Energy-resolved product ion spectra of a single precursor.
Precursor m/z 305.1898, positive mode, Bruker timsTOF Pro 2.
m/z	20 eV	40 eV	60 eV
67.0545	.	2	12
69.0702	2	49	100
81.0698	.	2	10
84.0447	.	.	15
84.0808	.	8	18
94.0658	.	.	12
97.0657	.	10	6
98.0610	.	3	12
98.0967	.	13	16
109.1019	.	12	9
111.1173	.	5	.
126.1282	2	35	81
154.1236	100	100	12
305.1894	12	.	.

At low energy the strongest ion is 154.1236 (C9H16NO+), but at high energy 69.0702 (C5H9+) outgrows it.
Adduct: [M+H]+
Fragments: 154.1236 C9H16NO+; 126.1282 C8H16N+; 109.1019 C8H13+; 98.0967 C6H12N+; 98.0610 C5H8NO+; 97.0657 C6H9O+; 94.0658 C6H8N+; 84.0808 C5H10N+
Formula: C14H28N2O3S
Smiles: CCS(=O)(=O)CC(C)NC(=O)N1CC(C)CCCC1C
